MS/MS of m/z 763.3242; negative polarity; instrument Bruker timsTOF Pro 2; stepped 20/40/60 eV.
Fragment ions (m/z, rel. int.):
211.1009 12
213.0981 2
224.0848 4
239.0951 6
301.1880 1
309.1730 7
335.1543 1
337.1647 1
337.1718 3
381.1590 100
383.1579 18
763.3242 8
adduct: [2M-H]-
formula: C19H27ClN2O4
fragments: 381.1590 C19H26ClN2O4-, 309.1730 C17H26ClN2O-, 239.0951 C12H16ClN2O-, 224.0848 C12H15ClNO-, 211.1009 C11H16ClN2-
smiles: C(=O)(CC(C)(C)C)Nc1ccc(Cl)c(C(=O)N(CC(=O)O)C(C)CC)c1
name: 2-[N-(butan-2-yl)-1-[2-chloro-5-(3,3-dimethylbutanamido)phenyl]formamido]acetic acid
